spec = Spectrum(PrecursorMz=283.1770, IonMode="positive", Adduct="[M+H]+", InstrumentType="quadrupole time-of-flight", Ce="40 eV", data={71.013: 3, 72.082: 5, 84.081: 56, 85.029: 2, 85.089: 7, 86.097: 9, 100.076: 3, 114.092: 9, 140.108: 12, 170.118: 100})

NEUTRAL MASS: 282.1692
PRECURSOR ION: C13H23N4O3+
FRAGMENTS: 170.118 C9H16NO2+; 140.108 C8H14NO+; 84.081 C5H10N+
FORMULA: C13H22N4O3
GROUPS: tertiary amine; aniline nitrogen; morpholine
SMILES: CC1CN(Cc2nc(N(C)C)no2)CC2(CCOC2)O1
